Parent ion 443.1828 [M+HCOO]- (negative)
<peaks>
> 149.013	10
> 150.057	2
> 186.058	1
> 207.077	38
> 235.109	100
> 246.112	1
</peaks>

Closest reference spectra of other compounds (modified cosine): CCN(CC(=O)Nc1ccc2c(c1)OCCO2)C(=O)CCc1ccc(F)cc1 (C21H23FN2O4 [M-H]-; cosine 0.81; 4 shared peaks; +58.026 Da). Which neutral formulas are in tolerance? C22H26N2O5 (+1.1 ppm), C21H27N4O2P (-6.4 ppm), C16H31ClN2O7 (+6.6 ppm), C15H31N2O8P (+7.0 ppm); 99 CHNOPSFCl formulas within 10 ppm. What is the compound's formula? C22H26N2O5. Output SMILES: CCN(CC(=O)Nc1ccc2c(c1)OCCO2)C(=O)CCc1ccccc1OC. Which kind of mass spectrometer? Bruker timsTOF Pro 2. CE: 40 eV. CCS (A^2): 287.6.
